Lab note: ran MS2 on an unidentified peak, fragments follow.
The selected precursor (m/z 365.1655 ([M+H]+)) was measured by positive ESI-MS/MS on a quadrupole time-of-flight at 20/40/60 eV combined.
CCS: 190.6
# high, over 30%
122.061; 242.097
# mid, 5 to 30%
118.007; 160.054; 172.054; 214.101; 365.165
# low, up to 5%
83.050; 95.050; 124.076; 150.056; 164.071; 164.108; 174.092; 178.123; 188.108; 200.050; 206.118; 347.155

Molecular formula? C17H24N4O3S. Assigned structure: CCCn1c(O)nnc1SC(C(=O)Nc1ccc(OC)cc1)C(C)C.
